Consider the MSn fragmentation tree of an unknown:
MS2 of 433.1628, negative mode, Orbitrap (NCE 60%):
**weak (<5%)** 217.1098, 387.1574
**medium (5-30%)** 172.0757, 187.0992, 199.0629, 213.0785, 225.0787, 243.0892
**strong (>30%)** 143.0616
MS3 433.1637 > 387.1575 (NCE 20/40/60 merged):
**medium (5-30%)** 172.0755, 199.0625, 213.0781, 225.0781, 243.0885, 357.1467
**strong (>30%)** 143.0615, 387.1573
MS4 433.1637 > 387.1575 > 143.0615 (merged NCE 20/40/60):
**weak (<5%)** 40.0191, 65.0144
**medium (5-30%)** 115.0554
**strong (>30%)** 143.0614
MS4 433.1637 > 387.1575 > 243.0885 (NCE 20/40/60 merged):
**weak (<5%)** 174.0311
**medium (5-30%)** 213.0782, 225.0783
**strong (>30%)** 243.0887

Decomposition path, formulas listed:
C22H21N6O4- -(CH2O2)-> C21H19N6O2- -(C12H12N4O2)-> C9H7N2-
C22H21N6O4- -(CH2O2)-> C21H19N6O2- -(C9H8N2)-> C12H11N4O2-
Ionization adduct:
[M+HCOO]-
Molecular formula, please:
C21H20N6O2
Which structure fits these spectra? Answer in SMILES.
O1CCN(c2nc3ccc(NC(=O)c4cn[nH]c4-c4ccccc4)cc3[nH]2)CC1
